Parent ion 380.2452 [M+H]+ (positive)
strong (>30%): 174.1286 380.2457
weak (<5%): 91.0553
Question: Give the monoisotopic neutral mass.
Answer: 379.2372
Question: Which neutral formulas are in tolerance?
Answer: C22H29N5O (+1.9 ppm), C18H34FNO6 (+2.4 ppm), C16H31F2N5O3 (-4.1 ppm); 24 CHNOPSFCl formulas within 10 ppm
Question: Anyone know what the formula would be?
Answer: C22H29N5O
Question: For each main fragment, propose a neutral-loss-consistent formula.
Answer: 174.1286 C12H16N+
Question: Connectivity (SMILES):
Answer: Cc1c(-c2cc(CN(C)C3CCCN(Cc4ccccc4)C3)on2)cnn1C
Question: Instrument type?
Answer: Bruker timsTOF Pro 2
Question: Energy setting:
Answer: 20 eV
Question: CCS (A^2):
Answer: 195.5
